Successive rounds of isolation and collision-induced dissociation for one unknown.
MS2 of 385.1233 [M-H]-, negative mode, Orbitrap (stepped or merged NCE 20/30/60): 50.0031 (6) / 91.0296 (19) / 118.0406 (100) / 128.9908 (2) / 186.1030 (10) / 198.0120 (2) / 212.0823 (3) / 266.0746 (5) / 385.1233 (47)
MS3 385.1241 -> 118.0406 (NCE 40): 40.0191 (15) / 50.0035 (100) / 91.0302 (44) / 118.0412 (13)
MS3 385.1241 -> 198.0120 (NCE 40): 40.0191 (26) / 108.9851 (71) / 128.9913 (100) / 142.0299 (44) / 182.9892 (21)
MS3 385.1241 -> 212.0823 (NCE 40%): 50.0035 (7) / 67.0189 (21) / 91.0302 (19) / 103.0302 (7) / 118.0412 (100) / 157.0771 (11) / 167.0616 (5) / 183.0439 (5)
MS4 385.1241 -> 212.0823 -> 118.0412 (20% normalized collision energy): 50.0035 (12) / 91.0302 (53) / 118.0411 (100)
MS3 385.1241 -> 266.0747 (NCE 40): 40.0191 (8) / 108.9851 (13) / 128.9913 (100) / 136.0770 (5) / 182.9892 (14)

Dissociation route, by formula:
C20H19ClFN4O- -(C14H15ClFNO)-> C6H4N3-
C20H19ClFN4O- -(C8H9ClFN)-> C12H10N3O- -(C6H6O)-> C6H4N3-
Formula: C20H20ClFN4O
Smiles: CC(NC(=O)C1CCN(c2ccc(C#N)cn2)CC1)c1ccc(Cl)c(F)c1
